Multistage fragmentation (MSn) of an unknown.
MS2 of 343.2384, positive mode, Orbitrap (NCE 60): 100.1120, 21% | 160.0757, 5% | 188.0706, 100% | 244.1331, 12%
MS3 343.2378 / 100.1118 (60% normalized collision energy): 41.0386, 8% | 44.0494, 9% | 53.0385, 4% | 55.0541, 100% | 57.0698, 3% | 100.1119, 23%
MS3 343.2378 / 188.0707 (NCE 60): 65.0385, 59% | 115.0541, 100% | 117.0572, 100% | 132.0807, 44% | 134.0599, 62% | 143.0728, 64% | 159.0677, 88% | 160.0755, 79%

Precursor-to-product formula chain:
C21H31N2O2+, minus C15H17NO2 gives C6H14N+
C21H31N2O2+, minus C10H21N gives C11H10NO2+
Q: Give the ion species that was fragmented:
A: [M+H]+
Q: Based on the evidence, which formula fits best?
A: C21H30N2O2
Q: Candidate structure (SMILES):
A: c1c(OCC(C)C)ccc2[nH]c(C)c(CN3CCC(C)CC3)c(=O)c12
